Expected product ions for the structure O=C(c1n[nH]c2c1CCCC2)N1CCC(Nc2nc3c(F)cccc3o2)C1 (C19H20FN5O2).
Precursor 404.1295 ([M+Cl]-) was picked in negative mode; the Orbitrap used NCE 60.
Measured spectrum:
150.0238/229 151.0316/1000[C7H4FN2O-] 220.0899/74
